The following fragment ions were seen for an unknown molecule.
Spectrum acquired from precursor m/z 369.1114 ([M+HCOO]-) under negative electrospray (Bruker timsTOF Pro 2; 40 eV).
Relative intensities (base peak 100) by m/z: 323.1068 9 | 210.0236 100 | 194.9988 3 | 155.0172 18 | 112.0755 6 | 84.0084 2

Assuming [M+HCOO]-, subtracting the adduct gives 369.1114 - 44.9982 = 324.1132 Da for the neutral.
Taking C15H20N2O4S from the 60 candidates at 10 ppm (-3.6 ppm error, RDBE 7).
Sub-formulas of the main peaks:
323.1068 C15H19N2O4S-, loss of formic acid from the adduct (CH2O2)
210.0236 C9H8NO3S-, loss of C7H13NO3
155.0172 C7H7O2S-, loss of C9H14N2O4
112.0755 C6H10NO-, loss of C10H11NO5S
Hence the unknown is CS(=O)(=O)c1ccc(CNC(=O)N2CC3CCC(C2)O3)cc1, corresponding to C15H20N2O4S.
